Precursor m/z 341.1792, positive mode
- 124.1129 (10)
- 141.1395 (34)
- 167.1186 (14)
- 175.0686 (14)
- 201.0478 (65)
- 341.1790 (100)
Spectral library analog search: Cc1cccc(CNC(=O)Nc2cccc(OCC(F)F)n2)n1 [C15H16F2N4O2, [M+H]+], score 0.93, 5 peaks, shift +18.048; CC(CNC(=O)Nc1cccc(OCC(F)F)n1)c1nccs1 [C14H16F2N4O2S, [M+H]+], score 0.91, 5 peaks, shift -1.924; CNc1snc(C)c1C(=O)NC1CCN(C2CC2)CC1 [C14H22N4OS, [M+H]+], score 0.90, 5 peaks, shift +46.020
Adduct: [M+H]+
Molecular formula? C16H22F2N4O2
Major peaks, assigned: 201.0478 C8H7F2N2O2+; 175.0686 C7H9F2N2O+; 141.1395 C8H17N2+
RDBE: 7
Annotation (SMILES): O=C(Nc1cccc(OCC(F)F)n1)NC1CCN(C2CC2)CC1
Instrument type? Bruker timsTOF Pro 2
Collision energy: 20 eV
Collision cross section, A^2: 175.2
